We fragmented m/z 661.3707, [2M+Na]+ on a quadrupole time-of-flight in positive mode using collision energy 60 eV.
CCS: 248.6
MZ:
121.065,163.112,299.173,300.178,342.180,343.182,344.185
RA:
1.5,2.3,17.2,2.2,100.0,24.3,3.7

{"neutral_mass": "319.1896", "formula": "C17H25N3O3", "fragments": "299.173 C16H24N2NaO2+", "smiles": "CCCOc1ccc(CNC(=O)C2CCCN2C(N)=O)c(C)c1"}
